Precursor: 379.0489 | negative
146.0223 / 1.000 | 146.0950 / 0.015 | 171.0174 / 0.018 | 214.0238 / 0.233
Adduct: [M-H]-
Neutral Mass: 380.0555
Formula: C16H11F3N4O2S
Fragments: 146.0223 C6H3F3N-
Smiles: COc1ccc(-c2nsc(NC(=O)c3cccnc3C(F)(F)F)n2)cc1
Instrument: Bruker timsTOF Pro 2
Collision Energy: 60 eV
Ccs: 186.4
